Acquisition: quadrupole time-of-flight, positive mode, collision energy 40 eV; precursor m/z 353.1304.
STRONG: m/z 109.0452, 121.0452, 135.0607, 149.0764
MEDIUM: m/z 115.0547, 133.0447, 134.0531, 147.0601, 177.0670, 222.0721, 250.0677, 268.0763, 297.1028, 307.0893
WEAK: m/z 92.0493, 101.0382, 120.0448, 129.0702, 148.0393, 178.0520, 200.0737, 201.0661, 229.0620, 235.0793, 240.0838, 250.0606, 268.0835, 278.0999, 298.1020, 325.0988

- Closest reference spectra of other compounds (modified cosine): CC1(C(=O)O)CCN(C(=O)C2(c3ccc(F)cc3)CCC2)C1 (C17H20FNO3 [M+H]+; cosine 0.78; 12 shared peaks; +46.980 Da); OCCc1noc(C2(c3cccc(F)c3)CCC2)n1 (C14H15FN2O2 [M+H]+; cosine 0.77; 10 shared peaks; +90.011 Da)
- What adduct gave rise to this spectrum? [M+H]+
- MONOISOTOPIC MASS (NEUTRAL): 352.1223
- Possible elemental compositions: C20H17FN2O3 (+2.3 ppm), C15H18ClFN6O (+4.7 ppm), C13H14F2N8O2 (+6.7 ppm), C14H26Cl2N4S (-6.8 ppm), C11H20F4N2O6 (-7.5 ppm); 93 CHNOPSFCl formulas within 10 ppm
- What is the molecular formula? C20H17FN2O3
- Precursor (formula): C20H18FN2O3+
- Label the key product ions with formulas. 307.0893 C18H12FN2O2+, 222.0721 C15H9FN+, 149.0764 C10H10F+, 135.0607 C9H8F+, 133.0447 C9H6F+, 121.0452 C8H6F+, 115.0547 C9H7+, 109.0452 C7H6F+
- What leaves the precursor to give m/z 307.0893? C2H6O
- Which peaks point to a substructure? 109.0452 = fluorobenzyl
- Candidate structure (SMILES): C1(C(=O)Nc2ccc3c(c2)C(=O)N(C)C3=O)(c2cccc(F)c2)CCC1
